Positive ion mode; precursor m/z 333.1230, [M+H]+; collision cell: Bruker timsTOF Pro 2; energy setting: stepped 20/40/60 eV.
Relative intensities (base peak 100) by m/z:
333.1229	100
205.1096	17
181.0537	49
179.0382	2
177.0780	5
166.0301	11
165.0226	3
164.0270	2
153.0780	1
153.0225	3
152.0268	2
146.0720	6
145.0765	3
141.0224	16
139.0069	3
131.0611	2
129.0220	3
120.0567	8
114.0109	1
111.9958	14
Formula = C15H17ClN6O
Groups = amide, aniline nitrogen, pyridine, pyrrolidine, aryl chloride
Smiles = CNC(=O)c1ccc(NC2CCN(c3ncccc3Cl)C2)nn1
Name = 6-{[1-(3-chloropyridin-2-yl)pyrrolidin-3-yl]amino}-N-methylpyridazine-3-carboxamide
